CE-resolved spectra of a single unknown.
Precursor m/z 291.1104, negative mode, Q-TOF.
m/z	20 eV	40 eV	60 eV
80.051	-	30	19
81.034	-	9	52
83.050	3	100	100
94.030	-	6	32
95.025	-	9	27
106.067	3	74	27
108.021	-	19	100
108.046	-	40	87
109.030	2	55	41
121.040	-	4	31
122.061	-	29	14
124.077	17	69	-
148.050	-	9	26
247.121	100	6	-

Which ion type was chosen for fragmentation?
[M-H]-
Q: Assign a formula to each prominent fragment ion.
247.121 C12H15N4O2-, 124.077 C7H10NO-, 122.061 C7H8NO-, 121.040 C6H5N2O-, 108.046 C6H6NO-, 108.021 C4H2N3O-, 106.067 C7H8N-, 95.025 C4H3N2O-
Provide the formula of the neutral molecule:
C13H16N4O4
Resolved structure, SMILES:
Cc1noc(C)c1C(C)C(=O)Nc1cnn(CC(=O)O)c1
